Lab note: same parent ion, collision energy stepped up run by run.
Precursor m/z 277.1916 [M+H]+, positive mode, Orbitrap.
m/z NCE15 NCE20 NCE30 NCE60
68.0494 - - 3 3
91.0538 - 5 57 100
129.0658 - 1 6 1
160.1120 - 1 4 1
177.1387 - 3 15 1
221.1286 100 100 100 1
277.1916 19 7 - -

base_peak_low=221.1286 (C12H17N2O2+); base_peak_high=91.0538 (C7H7+)
Q: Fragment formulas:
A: 221.1286 C12H17N2O2+, 177.1387 C11H17N2+, 91.0538 C7H7+
Q: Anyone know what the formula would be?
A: C16H24N2O2
Q: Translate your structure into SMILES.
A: CC(C)(C)OC(=O)NC1CCN(Cc2ccccc2)C1
